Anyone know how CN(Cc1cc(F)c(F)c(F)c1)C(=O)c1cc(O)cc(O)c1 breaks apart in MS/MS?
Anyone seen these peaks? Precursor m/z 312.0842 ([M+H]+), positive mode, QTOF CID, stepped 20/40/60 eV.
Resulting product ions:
mz,intensity,formula
145.0266,100,C7H4F3+
312.0851,45,C15H13F3NO3+
137.0239,17,C7H5O3+
125.0202,13,C7H3F2+
150.0558,5,
119.0106,5,
180.0665,4,C9H10NO3+
109.0288,4,C6H5O2+
95.0295,4,C6H4F+
81.0337,4,C5H5O+
281.0421,4,C14H8F3O3+
Collision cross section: 170.1
